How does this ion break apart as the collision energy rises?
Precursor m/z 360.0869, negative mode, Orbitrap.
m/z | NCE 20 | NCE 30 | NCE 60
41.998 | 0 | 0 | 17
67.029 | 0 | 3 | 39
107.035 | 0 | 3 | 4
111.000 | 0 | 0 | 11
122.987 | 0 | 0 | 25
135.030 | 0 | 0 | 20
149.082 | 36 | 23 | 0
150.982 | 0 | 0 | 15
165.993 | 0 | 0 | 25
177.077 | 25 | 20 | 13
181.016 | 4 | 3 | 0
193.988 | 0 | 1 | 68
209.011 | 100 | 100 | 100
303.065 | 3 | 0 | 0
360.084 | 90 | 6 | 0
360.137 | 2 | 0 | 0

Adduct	[M-H]-
Formula	C16H16ClN5O3
Smiles	COc1ccc(Cl)cc1C(=O)Nc1nnc(-c2ccnn2C(C)C)o1
